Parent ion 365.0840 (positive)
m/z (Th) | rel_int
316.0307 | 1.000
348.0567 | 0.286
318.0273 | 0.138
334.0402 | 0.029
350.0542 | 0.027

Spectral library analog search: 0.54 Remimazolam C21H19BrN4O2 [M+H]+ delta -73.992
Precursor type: [M+NH4]+
Candidate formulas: C13H17NO6S2 (+1.3 ppm), C22H9N3S (-4.4 ppm), C11H11F6N3OS (-7.3 ppm), C13H14FNO7S (+7.7 ppm), C21H14ClNS (-9.7 ppm); 107 CHNOPSFCl formulas within 10 ppm
Based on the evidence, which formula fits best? C13H17NO6S2
Key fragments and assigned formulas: 348.0567 C13H18NO6S2+; 316.0307 C12H14NO5S2+
Contained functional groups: ester, sulfone, methoxy, sulfonamide, benzene ring
Compound: methyl 3-{[(1,1-dioxo-1lambda6-thiolan-3-yl)methyl]sulfamoyl}benzoate
Structural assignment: COC(=O)c1cccc(S(=O)(=O)NCC2CCS(=O)(=O)C2)c1
Which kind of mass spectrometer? Bruker timsTOF Pro 2
Which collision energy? 20 eV
Collision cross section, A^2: 182.3
